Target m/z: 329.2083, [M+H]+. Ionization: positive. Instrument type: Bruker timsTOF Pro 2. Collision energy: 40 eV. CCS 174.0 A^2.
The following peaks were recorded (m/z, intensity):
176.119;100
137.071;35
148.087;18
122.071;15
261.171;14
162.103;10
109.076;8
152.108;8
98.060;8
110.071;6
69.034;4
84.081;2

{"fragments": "261.171 C14H21N4O+; 176.119 C10H14N3+; 148.087 C8H10N3+; 137.071 C7H9N2O+; 122.071 C6H8N3+", "formula": "C17H24N6O", "rdbe": "9", "smiles": "Cc1ccc(NC2CCN(C(=O)CCCn3cccn3)CC2)nn1", "name": "1-{4-[(6-methylpyridazin-3-yl)amino]piperidin-1-yl}-4-(1H-pyrazol-1-yl)butan-1-one"}
